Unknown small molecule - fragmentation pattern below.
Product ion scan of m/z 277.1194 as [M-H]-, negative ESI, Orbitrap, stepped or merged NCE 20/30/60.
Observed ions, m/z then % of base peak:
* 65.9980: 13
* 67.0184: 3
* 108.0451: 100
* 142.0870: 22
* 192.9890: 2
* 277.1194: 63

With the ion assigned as [M-H]-, the free molecule has mass 277.1194 + 1.0073 = 278.1267.
Candidate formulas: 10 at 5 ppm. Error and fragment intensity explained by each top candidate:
C14H18N2O4 +0.1 ppm, 98%
C9H19ClN6O2 +3.1 ppm, 98%
C8H19N6O3P +3.8 ppm, 98%
C11H19FN2O5 -4.0 ppm, 98%
Result: C14H18N2O4 (+0.1 ppm, RDBE 7). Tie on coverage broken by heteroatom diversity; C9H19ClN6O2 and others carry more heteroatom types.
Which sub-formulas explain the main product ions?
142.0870 C7H12NO2-, loss of C7H5NO2
108.0451 C6H6NO-, loss of C8H11NO3
65.9980 C3NO-, loss of C11H17NO3
Annotation: O=C(O)CC1CCN(C(=O)c2cc(C3CC3)on2)CC1, C14H18N2O4
